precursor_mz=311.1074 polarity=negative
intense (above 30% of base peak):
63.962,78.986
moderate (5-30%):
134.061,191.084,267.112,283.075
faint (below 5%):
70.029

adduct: [M-H]-
neutral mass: 312.1144
formula: C14H20N2O4S
groups: amide, sulfone, pyridine
name: 2-ethoxy-6-methyl-N-(3-methyl-1,1-dioxo-1lambda6-thiolan-3-yl)pyridine-3-carboxamide
smiles: CCOc1nc(C)ccc1C(=O)NC1(C)CCS(=O)(=O)C1
instrument: Bruker timsTOF Pro 2
collision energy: 40 eV
ccs: 174.4
